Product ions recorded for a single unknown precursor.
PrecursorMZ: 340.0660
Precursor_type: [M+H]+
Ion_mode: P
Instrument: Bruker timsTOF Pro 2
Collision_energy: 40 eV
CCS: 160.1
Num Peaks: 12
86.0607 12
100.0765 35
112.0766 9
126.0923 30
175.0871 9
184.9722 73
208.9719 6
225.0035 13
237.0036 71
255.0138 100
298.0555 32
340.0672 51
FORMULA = C14H18BrN3O2
SMILES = CC(=O)N1CCOC2CCN(c3ncccc3Br)CC21
NAME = 1-[6-(3-bromopyridin-2-yl)-octahydro-2H-pyrido[4,3-b][1,4]oxazin-4-yl]ethan-1-one
